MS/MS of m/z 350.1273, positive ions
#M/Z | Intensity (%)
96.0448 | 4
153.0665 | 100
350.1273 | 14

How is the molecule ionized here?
[M+H]+
Molecular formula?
C17H20ClN3O3
Which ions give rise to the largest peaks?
153.0665 C7H9N2O2+, 96.0448 C5H6NO+
Compound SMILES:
Cn1cc(CN2CCOC(c3ccc(Cl)cc3)C2)c(=O)n(C)c1=O
Which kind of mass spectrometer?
Bruker timsTOF Pro 2
CE:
20 eV
Collision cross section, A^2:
185.7
